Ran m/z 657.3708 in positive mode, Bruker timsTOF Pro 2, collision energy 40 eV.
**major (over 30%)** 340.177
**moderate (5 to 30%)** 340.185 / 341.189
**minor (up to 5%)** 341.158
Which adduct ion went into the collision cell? [2M+Na]+. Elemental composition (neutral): C18H24FN3O.
